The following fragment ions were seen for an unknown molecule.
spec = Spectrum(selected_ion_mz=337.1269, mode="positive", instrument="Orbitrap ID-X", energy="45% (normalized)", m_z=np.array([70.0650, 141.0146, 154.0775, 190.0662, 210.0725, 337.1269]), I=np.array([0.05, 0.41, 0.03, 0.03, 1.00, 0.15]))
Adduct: [M+H]+
Formula: C16H15F3N4O
Smiles: Cc1ncnc(N2CCN(C(=O)c3c(F)cccc3F)CC2)c1F
